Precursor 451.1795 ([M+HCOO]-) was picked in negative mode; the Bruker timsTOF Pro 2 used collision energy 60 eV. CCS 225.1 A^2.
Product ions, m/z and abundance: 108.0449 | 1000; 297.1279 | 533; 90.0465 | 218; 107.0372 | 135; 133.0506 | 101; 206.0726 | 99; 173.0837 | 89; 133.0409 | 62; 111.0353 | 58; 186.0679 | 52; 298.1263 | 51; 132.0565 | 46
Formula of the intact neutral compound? C23H23FN4O2
Detected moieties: amide; aniline nitrogen; benzene ring; pyridine; pyrrolidine; aryl fluoride
Structure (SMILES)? Cc1ccc(OCc2cccc(C(=O)NC3CCN(c4ncccc4F)C3)c2)cn1
